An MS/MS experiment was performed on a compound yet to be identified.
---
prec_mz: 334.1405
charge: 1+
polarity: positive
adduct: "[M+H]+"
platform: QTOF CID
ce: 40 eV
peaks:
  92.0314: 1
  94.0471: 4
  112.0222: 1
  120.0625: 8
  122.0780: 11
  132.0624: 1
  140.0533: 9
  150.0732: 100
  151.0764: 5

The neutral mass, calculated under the [M+H]+ assumption, is 334.1405 - 1.0073 = 333.1332 Da.
53 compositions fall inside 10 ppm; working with C14H21F2N3O2S (+2.9 ppm; RDBE 5).
Assigned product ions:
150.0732 C6H10F2NO+, loss of C8H12N2OS
140.0533 C7H10NS+, loss of C7H12F2N2O2
122.0780 C5H10F2N+, loss of C9H12N2O2S
120.0625 C5H8F2N+, loss of C9H14N2O2S
94.0471 C3H6F2N+, loss of C11H16N2O2S
Cleavage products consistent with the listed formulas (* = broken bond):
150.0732 *C1COCCN1CC(F)F
140.0533 *C(CC)c1nc(C)cs1
94.0471 *CN(*)CC(F)F
Hence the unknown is CCC(NC(=O)C1COCCN1CC(F)F)c1nc(C)cs1, corresponding to C14H21F2N3O2S.
